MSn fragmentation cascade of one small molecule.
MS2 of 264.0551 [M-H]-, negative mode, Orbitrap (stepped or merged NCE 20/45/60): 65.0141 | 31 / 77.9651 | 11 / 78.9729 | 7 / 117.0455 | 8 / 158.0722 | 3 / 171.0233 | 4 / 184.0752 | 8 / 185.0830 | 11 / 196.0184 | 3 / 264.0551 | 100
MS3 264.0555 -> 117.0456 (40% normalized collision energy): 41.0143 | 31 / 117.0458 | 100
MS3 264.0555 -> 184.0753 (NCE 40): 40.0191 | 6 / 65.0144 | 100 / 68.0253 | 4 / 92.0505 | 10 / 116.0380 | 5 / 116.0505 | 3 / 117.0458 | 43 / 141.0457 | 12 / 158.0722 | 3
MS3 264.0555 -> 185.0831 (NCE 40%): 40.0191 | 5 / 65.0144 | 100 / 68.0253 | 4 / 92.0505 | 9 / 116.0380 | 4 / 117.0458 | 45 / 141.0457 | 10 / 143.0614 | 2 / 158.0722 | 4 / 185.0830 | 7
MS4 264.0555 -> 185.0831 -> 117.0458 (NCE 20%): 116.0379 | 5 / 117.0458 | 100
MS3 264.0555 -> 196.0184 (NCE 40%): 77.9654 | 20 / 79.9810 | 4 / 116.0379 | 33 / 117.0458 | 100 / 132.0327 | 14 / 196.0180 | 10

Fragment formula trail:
C10H10N5O2S- -(H2NO2S)-> C10H8N4-
C10H10N5O2S- -(HNO2S)-> C10H9N4-
{"formula": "C10H11N5O2S", "name": "4-[(6-AMINO-4-PYRIMIDINYL)AMINO]BENZENESULFONAMIDE", "smiles": "Nc1cc(Nc2ccc(S(N)(=O)=O)cc2)ncn1"}
